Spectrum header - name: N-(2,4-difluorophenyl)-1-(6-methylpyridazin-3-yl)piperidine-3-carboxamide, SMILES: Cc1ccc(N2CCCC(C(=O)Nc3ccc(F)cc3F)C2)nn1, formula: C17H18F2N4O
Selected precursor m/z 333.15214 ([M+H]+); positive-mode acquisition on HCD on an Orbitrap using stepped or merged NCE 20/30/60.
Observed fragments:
peak_mz	42.03378	53.03849	67.05405	94.06495	111.05514	122.07115	146.07121	148.08682	176.11827	186.10261	204.11312	333.15185
relative abundance	4	5	14	10	33	3	2	5	7	3	100	43
ion	C2H4N+	C4H5+	C5H7+	C6H8N+	-	C6H8N3+	C8H8N3+	C8H10N3+	C10H14N3+	C11H12N3+	C11H14N3O+	C17H19F2N4O+
